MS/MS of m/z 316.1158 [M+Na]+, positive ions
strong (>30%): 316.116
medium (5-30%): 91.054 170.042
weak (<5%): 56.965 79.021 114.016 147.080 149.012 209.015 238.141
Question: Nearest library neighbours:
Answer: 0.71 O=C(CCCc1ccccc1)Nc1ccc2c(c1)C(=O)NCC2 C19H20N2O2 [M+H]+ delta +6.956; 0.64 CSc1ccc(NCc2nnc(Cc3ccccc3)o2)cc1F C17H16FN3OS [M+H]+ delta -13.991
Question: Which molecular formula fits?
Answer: C15H19NO5
Question: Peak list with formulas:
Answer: 170.042 C5H9NNaO4+, 91.054 C7H7+
Question: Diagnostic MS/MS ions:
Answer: 91.054 = benzyl/tropylium
Question: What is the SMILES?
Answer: COC(=O)COCC(=O)NC1CC(C)Oc2ccccc21
Question: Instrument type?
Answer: Orbitrap ID-X, MSn scans merged into one pseudo-MS2
Question: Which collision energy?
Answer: NCE 20/30/40/60 merged
